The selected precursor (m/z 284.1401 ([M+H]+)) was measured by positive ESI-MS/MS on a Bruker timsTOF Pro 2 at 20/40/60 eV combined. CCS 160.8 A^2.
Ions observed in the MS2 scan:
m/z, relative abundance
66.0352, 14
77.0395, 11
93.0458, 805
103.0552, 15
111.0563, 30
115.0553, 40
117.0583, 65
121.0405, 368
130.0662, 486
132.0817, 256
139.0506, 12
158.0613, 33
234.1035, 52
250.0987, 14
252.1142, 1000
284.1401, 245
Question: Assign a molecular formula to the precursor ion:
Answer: C16H18N3O2+
Question: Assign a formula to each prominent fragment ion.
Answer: 252.1142 C15H14N3O+, 132.0817 C9H10N+, 130.0662 C9H8N+, 121.0405 C6H5N2O+, 93.0458 C5H5N2+
Question: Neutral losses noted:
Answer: CH4O (methanol) to 252.1142
Question: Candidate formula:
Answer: C16H17N3O2
Question: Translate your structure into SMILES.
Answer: COC1Cc2ccccc2N(C(=O)c2cnc(C)cn2)C1
